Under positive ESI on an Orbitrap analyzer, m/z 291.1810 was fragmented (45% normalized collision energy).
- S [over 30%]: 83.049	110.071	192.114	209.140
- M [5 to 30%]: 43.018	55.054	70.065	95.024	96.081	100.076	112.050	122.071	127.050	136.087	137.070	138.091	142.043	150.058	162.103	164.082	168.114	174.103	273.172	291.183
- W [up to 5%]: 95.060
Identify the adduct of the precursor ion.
[M+H]+
Give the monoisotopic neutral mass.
290.1743
Candidate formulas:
C15H30OS2 (-0.3 ppm), C10H23ClN8 (+1.0 ppm), C15H22N4O2 (-1.9 ppm), C14H26O6 (+2.7 ppm), C8H19FN10O (+3.4 ppm); 7 CHNOPSFCl formulas within 5 ppm
Best-fit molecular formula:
C15H22N4O2
Key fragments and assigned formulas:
192.114 C10H14N3O+, 110.071 C5H8N3+, 83.049 C5H7O+
Which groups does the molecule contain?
amide, pyrimidine
Structure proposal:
Cc1nccc(NC2COCCC2NC(=O)C2CC2C)n1
